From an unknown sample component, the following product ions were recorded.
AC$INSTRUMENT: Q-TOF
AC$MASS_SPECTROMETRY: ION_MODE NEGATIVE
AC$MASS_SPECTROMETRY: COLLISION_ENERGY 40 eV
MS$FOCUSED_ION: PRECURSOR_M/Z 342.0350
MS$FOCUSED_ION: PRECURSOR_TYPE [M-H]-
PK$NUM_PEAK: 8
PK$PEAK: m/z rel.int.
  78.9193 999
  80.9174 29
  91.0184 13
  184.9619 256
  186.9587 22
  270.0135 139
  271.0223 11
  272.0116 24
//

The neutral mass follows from [M-H]- as 342.0350 + 1.0073 = 343.0423 Da.
The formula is C14H18BrNO4 (+1.0 ppm, RDBE 6).
Taking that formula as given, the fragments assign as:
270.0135 C11H13BrNO2-, loss of C3H4O2
184.9619 C7H6BrO-, loss of C7H11NO3
78.9193 Br-, loss of C14H17NO4; bromide
The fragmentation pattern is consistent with COc1cc(C(=O)N(CCC(=O)O)C(C)C)ccc1Br, formula C14H18BrNO4.
